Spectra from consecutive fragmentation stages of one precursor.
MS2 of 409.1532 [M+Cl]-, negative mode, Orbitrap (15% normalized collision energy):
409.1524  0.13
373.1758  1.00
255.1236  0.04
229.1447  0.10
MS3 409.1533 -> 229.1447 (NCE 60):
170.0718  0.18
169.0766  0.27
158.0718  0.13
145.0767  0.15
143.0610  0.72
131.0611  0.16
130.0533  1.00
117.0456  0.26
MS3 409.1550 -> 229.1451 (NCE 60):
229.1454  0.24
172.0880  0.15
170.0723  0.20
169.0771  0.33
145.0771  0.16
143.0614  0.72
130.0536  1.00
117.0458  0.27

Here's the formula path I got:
C21H22ClN6O- -(C8H5ClN2O)-> C13H17N4-
C21H22ClN6O- -(C8H5ClN2O)-> C13H17N4-
FORMULA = C21H22N6O
CLASS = Benzene and substituted derivatives / N-phenylureas
SMILES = CN1CCC(NC(=O)Nc2ccc(C#N)cc2)CC1c1nc2ccccc2[nH]1
NAME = Glasdegib
